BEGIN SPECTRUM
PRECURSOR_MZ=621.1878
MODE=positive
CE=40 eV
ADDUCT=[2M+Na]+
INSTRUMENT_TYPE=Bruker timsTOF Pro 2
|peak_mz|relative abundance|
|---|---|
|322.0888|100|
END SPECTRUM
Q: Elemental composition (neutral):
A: C14H18FNO3S
